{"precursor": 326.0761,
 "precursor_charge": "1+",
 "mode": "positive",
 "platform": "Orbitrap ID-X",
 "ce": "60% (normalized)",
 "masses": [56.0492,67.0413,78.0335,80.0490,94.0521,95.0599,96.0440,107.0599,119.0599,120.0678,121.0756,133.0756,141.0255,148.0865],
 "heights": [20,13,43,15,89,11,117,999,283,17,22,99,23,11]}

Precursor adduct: [M+H]+. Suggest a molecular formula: C14H13F2N3O2S. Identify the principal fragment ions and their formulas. 133.0756 C8H9N2+, 119.0599 C7H7N2+, 107.0599 C6H7N2+, 94.0521 C5H6N2+, 78.0335 C5H4N+. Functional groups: sulfonamide; benzene ring; pyridine; aryl fluoride. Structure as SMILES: c1c(F)cc(F)cc1S(=O)(=O)NC1CN(c2ccccn2)C1.
